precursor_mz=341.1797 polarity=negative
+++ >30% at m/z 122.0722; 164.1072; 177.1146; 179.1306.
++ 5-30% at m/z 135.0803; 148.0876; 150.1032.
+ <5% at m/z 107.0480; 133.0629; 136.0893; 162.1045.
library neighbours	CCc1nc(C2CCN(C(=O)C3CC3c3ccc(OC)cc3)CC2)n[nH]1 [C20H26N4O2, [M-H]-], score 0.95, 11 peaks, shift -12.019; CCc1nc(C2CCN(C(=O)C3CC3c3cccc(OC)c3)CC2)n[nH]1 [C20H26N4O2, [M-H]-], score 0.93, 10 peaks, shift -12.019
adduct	[M-H]-
neutral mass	342.1856
formula	C19H23FN4O
fragments	179.1306 C9H15N4-, 177.1146 C9H13N4-, 150.1032 C8H12N3-, 148.0876 C8H10N3-, 135.0803 C9H11O-, 122.0722 C6H8N3-
smiles	CCc1nc(C2CCN(C(=O)C3CCc4cc(F)ccc43)CC2)n[nH]1
instrument	Bruker timsTOF Pro 2
collision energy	60 eV
ccs	191.3
